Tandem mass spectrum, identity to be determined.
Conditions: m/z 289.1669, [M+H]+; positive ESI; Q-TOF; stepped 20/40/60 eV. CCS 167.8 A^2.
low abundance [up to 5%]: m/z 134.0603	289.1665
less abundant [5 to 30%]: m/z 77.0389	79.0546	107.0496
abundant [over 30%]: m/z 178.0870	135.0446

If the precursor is [M+H]+, then M = 289.1669 - 1.0073 = 288.1596 Da.
Taking C15H20N4O2 from the 17 candidates at 10 ppm (+3.5 ppm error, RDBE 8).
Candidate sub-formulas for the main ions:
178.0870 C10H12NO2+, loss of C5H9N3
135.0446 C8H7O2+, loss of C7H14N4
107.0496 C7H7O+, loss of C8H14N4O
79.0546 C6H7+, loss of C9H14N4O2
77.0389 C6H5+, loss of C9H16N4O2; phenyl
Candidate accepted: Cc1cccc(C(=O)NCCn2cnnc2C(C)C)c1O, C15H20N4O2.
